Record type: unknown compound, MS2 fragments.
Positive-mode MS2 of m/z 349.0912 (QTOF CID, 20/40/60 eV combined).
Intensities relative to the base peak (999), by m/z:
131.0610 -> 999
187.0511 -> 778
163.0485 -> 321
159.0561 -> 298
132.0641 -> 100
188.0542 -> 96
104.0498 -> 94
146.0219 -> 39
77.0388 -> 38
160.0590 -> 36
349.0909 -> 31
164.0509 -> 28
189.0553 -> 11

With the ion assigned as [M+H]+, the free molecule has mass 349.0912 - 1.0073 = 348.0839.
Got 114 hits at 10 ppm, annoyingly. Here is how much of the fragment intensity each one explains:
C11H9FN10O3 -1.1 ppm, 100%
C11H17N4O7P +1.3 ppm, 100%
C16H11F3N4O2 +1.5 ppm, 100%
C14H8N10O2 +2.2 ppm, 100%
Fragment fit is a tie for C16H11F3N4O2 and C14H8N10O2. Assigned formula C16H11F3N4O2 (+1.5 ppm, RDBE 12).
Reading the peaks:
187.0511 C10H7N2O2+, loss of C6H5F3N2
163.0485 C6H6F3N2+, loss of C10H6N2O2
146.0219 C6H3F3N+, loss of C10H9N3O2
77.0388 C6H5+, loss of C10H7F3N4O2; phenyl
Rough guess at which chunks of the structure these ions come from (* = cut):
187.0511 *C(=O)Cn1c(=O)cnc2ccccc21
163.0485 *Nc1cc(C(F)(F)F)ccn1
146.0219 *c1cc(C(F)(F)F)ccn1
Assigned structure O=C(Cn1c(=O)cnc2ccccc21)Nc1cc(C(F)(F)F)ccn1; molecular formula C16H11F3N4O2.
